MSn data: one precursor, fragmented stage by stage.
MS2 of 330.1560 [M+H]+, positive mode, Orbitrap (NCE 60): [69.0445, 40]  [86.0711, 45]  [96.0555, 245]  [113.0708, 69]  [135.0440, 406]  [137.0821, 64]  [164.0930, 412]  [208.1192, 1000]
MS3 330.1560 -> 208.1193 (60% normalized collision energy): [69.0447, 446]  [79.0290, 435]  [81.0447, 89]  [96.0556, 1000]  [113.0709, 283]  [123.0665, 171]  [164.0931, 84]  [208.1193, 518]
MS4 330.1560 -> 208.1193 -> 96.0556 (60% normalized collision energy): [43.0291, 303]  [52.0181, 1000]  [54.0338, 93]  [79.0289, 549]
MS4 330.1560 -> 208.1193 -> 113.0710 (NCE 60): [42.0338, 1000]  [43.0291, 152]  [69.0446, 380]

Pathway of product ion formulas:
C16H20N5O3+ -(C7H6O2)-> C9H14N5O+
State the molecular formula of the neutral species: C16H19N5O3. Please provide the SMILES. Nc1nc(N2CCOCC2)nc(N)c1Cc1ccc2c(c1)OCO2.
